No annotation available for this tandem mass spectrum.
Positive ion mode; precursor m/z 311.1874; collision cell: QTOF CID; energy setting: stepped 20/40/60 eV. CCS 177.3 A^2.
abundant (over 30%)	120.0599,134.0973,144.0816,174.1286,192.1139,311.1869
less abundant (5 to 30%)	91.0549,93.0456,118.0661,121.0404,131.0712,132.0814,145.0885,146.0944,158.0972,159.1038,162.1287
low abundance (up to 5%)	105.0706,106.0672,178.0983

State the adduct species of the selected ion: [M+H]+. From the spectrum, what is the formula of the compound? C18H22N4O. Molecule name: 3-ethyl-1-methyl-4-(5-methylpyrazine-2-carbonyl)-2,3,4,5-tetrahydro-1H-1,4-benzodiazepine. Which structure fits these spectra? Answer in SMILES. CCC1CN(C)c2ccccc2CN1C(=O)c1cnc(C)cn1.
